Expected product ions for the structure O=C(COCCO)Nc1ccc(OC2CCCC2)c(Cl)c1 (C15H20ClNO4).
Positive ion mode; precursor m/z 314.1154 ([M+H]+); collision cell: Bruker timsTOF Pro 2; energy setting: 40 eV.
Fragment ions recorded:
ion 108.0452: 28 | ion 109.0526: 47 | ion 121.0528: 25 | ion 144.0212: 100 | ion 148.0405: 48 | ion 149.0476: 92 | ion 156.0217: 36
Collision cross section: 180.4
